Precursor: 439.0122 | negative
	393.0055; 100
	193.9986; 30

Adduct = [M+HCOO]-
Candidate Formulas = C15H8ClF5N2O3 (-0.9 ppm), C14H9F3O10 (-2.0 ppm), C10H14ClF3N4O3S2 (-2.0 ppm), C11H12FN4O7PS (-2.1 ppm); 127 CHNOPSFCl formulas within 5 ppm
Formula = C15H8ClF5N2O3
Precursor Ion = C16H9ClF5N2O5-
Fragments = 393.0055 C15H7ClF5N2O3-, 193.9986 C7H4ClF3N-
Smiles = O=C(Nc1ccc2c(c1)OC(F)(F)O2)Nc1ccc(Cl)c(C(F)(F)F)c1
Instrument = Orbitrap ID-X
Collision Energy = NCE 15
